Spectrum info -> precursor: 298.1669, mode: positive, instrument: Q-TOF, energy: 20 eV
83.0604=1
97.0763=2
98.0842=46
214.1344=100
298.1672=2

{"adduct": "[M+H]+", "formula": "C16H19N5O", "smiles": "Cc1noc(C2CN(Cc3ccccc3C#N)CCN2C)n1"}
